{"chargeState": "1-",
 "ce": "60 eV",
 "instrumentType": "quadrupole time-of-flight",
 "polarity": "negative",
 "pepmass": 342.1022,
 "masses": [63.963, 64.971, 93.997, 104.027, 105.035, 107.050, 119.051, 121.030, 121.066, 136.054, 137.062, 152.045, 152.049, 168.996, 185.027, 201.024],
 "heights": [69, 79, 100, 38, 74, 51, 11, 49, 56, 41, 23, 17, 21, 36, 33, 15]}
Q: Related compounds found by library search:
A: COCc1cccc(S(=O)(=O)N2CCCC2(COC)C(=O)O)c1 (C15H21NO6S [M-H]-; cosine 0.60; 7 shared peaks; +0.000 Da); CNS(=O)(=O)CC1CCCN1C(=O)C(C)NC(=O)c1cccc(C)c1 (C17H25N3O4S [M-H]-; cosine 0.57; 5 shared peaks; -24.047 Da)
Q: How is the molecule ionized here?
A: [M-H]-
Q: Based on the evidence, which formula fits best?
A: C15H21NO6S
Q: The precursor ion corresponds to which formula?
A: C15H20NO6S-
Q: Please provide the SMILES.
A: COCc1ccc(OC)c(S(=O)(=O)N(C)C2CC(C(=O)O)C2)c1
